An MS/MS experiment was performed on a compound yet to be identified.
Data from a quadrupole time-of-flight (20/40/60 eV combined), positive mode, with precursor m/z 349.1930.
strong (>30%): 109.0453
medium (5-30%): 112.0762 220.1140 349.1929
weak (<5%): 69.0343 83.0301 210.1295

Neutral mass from [M+H]+: 349.1930 - 1.0073 = 348.1857 Da.
formula_candidates=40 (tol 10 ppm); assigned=C19H25FN2O3; error=+2.3 ppm; rdbe=8
Fragments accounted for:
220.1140 C13H15FNO+, loss of C6H11NO2
112.0762 C6H10NO+, loss of C13H16FNO2
109.0453 C7H6F+, loss of C12H20N2O3; fluorobenzyl
69.0343 C4H5O+, loss of C15H21FN2O2
Proposed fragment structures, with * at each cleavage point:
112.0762 *C1CC(C)CC(=O)N1
109.0453 *Cc1ccc(F)cc1
69.0343 *C(=O)CC(*)C
Verdict: CC1CC(=O)NC(C(=O)N2CCC(OCc3ccc(F)cc3)CC2)C1 (formula C19H25FN2O3).
WARNING: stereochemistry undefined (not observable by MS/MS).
